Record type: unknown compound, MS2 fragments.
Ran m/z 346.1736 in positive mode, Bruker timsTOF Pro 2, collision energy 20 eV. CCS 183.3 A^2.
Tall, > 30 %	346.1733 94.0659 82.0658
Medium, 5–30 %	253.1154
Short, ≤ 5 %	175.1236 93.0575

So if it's [M+H]+, the molecule itself is 346.1736 - 1.0073 = 345.1663 Da.
Accurate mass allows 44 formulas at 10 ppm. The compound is C19H21F2N3O (+3.1 ppm, 10 rings plus double bonds).
The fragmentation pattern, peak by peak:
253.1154 C13H15F2N2O+, loss of C6H7N
82.0658 C5H8N+, loss of C14H14F2N2O
Which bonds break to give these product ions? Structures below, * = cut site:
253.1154 *N1CCC(NC(=O)Cc2ccc(F)c(F)c2)CC1
82.0658 *C1CCN(*)CC1
Record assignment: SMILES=C(=O)(Cc1ccc(F)c(F)c1)NC1CCN(Cc2cccnc2)CC1; formula=C19H21F2N3O
